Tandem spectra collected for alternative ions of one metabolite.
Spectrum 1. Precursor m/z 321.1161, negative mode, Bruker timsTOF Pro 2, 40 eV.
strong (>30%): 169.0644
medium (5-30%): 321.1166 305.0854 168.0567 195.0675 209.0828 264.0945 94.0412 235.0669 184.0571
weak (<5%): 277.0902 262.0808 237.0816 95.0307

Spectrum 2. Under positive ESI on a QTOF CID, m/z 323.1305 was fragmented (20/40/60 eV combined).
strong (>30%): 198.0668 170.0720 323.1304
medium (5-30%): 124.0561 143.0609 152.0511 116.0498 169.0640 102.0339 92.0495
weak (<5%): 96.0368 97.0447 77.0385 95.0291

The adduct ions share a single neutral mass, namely 322.1234 from 321.1161 as [M-H]-, 322.1232 from 323.1305 as [M+H]+.
Question: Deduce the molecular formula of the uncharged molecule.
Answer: C18H15FN4O
Question: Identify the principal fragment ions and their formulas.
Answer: from the [M+H]+ precursor, 198.0668 C11H8N3O+; 152.0511 C8H7FNO+; 124.0561 C7H7FN+; 116.0498 C8H6N+; 102.0339 C7H4N+
Question: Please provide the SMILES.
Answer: CN(C(=O)c1cccc(Nc2cnccn2)c1)c1ccc(F)cc1
